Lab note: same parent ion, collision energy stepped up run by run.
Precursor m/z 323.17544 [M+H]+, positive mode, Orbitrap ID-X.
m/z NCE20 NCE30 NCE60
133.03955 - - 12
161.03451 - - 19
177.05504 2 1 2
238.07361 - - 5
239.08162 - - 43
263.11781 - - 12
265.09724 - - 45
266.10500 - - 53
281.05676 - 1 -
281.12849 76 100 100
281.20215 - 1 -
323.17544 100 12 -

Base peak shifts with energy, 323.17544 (C20H23N2O2+) first, then 281.12849 (C17H17N2O2+) at the top of the ramp.
Fragments: 281.12849 C17H17N2O2+; 266.10500 C16H14N2O2+; 265.09724 C16H13N2O2+; 263.11781 C17H15N2O+; 239.08162 C14H11N2O2+; 161.03451 C8H5N2O2+; 133.03955 C7H5N2O+
Formula: C20H22N2O2
Smiles: CC(C)c1ccc(-c2nc(=O)n(C(C)C)c3ccc(O)cc23)cc1
